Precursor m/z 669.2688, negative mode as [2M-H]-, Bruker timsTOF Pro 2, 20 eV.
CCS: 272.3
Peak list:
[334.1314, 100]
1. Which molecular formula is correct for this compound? C18H17N5O2
